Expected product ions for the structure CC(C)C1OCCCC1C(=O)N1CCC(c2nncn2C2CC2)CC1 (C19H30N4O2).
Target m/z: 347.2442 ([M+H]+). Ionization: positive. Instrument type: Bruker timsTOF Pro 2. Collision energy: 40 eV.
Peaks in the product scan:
strong (>30%): 193.145
medium (5-30%): 109.102 151.099 155.108 219.125
weak (<5%): 191.130 275.187
CCS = 182.1
